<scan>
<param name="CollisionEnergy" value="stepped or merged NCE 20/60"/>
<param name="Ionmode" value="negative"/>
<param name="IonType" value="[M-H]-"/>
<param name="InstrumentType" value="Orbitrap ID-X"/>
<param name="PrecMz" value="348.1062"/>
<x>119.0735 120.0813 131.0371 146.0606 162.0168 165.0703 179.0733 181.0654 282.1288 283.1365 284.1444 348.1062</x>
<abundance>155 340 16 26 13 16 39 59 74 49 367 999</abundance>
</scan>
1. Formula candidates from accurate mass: C21H19NO2S (-0.5 ppm), C8H24ClN7O2S2 (+3.8 ppm), C10H22ClF2N5O2S (-4.6 ppm); 40 CHNOPSFCl formulas within 5 ppm
2. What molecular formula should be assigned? C21H19NO2S
3. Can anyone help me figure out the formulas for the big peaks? 120.0813 C8H10N-, 119.0735 C8H9N-
4. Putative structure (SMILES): Cc1cc(C)cc(NS(=O)(=O)c2ccc3c(c2)Cc2ccccc2-3)c1
5. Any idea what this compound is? N-(3,5-dimethylphenyl)-9H-fluorene-2-sulfonamide
